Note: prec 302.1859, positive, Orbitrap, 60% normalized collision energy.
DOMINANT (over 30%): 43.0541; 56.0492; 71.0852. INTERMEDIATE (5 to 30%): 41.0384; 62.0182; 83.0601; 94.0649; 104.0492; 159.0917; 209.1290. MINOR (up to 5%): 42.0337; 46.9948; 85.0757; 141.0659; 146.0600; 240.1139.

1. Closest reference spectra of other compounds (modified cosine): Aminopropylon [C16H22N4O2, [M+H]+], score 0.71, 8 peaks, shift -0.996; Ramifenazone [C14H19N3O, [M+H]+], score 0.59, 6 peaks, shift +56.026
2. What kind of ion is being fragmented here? [M+H]+
3. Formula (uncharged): C17H23N3O2
4. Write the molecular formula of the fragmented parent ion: C17H24N3O2+
5. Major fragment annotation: 83.0601 C4H7N2+; 71.0852 C5H11+; 56.0492 C3H6N+; 43.0541 C3H7+; 41.0384 C3H5+
6. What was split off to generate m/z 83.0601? C13H17NO2
7. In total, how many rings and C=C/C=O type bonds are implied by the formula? 8
8. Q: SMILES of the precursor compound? CCCC(C)C(=O)Nc1c(C)n(C)n(-c2ccccc2)c1=O
